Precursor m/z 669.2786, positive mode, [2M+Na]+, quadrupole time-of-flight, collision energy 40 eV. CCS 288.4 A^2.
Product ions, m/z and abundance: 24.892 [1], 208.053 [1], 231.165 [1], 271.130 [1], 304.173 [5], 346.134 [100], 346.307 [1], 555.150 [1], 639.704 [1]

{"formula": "C16H19F2N3O2"}
